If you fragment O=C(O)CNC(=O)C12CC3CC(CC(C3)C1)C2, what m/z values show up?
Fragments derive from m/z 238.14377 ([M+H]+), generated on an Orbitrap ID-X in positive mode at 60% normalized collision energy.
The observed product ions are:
m/z (Th);I;label
67.05393;3;
79.05391;9;C6H7+
81.06956;3;C6H9+
93.06956;13;C7H9+
107.08520;10;C8H11+
135.11651;100;C10H15+
